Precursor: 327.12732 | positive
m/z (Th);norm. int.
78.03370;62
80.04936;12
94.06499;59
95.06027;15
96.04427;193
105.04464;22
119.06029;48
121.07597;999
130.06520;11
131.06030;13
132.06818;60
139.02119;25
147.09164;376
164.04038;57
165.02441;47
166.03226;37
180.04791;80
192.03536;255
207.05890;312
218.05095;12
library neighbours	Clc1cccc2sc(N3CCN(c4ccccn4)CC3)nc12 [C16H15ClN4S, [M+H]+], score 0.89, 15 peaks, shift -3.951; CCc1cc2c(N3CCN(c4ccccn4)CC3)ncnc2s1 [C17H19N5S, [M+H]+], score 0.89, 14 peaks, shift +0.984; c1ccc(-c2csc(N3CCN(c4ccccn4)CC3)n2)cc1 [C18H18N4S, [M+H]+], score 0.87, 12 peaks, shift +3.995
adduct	[M+H]+
formula	C17H18N4OS
fragments	207.05890 C10H11N2OS+, 192.03536 C9H8N2OS+, 147.09164 C9H11N2+, 121.07597 C7H9N2+, 78.03370 C5H4N+
smiles	c1cccc(N2CCN(c3nc4cc(OC)ccc4s3)CC2)n1
name	5-methoxy-2-[4-(pyridin-2-yl)piperazin-1-yl]-1,3-benzothiazole
instrument	Orbitrap ID-X
collision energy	NCE 60
